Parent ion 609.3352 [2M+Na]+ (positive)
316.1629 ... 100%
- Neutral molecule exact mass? 293.1739
- Neutral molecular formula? C15H23N3O3
- Instrument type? Bruker timsTOF Pro 2
- Which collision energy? 20 eV
